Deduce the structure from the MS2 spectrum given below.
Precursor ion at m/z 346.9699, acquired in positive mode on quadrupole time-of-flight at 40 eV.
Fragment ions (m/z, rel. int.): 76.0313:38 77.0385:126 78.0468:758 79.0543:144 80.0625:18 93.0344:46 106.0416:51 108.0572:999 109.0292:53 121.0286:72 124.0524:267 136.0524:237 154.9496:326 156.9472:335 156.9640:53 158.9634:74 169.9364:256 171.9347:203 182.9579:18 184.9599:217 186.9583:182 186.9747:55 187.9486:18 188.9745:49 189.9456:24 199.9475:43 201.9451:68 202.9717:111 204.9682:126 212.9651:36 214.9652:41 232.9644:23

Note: [M+H]+ assumed; M = 346.9699 - 1.0073 = 345.9626 Da.
Elemental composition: C11H11BrN2O4S, +1.0 ppm, RDBE 7.
Going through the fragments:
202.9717 C7H8BrO2+, loss of C4H4N2O2S
186.9747 C7H8BrO+, loss of C4H4N2O3S
184.9599 C7H6BrO+, loss of C4H6N2O3S
169.9364 C6H3BrO+, loss of C5H9N2O3S
156.9640 C6H6Br+, loss of C5H6N2O4S
154.9496 C6H4Br+, loss of C5H8N2O4S
136.0524 C8H8O2+, loss of C3H4BrN2O2S
108.0572 C7H8O+, loss of C4H4BrN2O3S
77.0385 C6H5+, loss of C5H7BrN2O4S; phenyl
Structural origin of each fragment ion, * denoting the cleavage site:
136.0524 *c1cc(OC)c(*)cc1OC
Result: 1-(4-bromo-2,5-dimethoxybenzenesulfonyl)-1H-pyrazole | C11H11BrN2O4S | COc1cc(S(=O)(=O)n2cccn2)c(OC)cc1Br
